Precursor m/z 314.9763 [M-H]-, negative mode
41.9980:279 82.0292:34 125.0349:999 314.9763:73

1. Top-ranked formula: C12H10Cl2N2O2S
2. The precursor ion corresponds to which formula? C12H9Cl2N2O2S-
3. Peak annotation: 41.9980 CNO-
4. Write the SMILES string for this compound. O=c1cc(CSCc2c(Cl)cccc2Cl)[nH]c(=O)[nH]1
5. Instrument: Orbitrap ID-X
6. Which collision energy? merged NCE 15/20/60
